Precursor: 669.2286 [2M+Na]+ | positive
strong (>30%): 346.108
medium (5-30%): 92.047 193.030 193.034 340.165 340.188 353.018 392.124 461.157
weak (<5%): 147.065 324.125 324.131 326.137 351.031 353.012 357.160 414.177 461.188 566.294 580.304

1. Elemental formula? C14H15F2N5O2
2. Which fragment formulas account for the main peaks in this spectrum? 346.108 C14H15F2N5NaO2+; 92.047 C4H7NNa+
3. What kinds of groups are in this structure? amide; benzene ring; aryl fluoride
4. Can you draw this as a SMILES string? CC(C)c1nnnn1CC(=O)N1CCOc2c(F)ccc(F)c21
5. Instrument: Bruker timsTOF Pro 2
6. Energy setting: 40 eV
7. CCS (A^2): 241.8
